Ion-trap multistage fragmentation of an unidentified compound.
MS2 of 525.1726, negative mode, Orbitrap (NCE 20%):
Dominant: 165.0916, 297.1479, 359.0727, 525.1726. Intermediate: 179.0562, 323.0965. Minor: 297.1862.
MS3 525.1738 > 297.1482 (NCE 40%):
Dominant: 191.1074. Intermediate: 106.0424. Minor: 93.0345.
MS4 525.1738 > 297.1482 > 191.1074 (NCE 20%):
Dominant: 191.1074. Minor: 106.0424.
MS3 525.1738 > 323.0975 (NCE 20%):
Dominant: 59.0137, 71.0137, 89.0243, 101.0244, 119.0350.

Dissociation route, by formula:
C22H34ClO12- -(C10H15ClO2)-> C12H19O10-
Adduct: [M+Cl]-
Formula: C22H34O12
Np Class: Terpenoids > Monoterpenoids > Secoiridoid monoterpenoids
Smiles: CC1=C(C(=O)OC2OC(COC3OC(CO)C(O)C(O)C3O)C(O)C(O)C2O)C(C)(C)CC=C1
Name: jasminoside R
Reported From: Gardenia jasminoides
